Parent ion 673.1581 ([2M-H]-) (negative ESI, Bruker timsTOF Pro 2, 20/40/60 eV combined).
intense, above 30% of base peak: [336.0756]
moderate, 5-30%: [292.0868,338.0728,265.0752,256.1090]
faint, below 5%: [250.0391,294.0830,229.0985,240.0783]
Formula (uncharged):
C15H16ClN3O4
Identify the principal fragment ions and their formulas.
336.0756 C15H15ClN3O4-, 256.1090 C14H14N3O2-, 250.0391 C11H9ClN3O2-
Functional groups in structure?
carboxylic acid, amide, methoxy, benzene ring, pyrazole, aryl chloride
Top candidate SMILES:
COc1cc(C(=O)Nc2cnn(C(C)(C)C(=O)O)c2)ccc1Cl
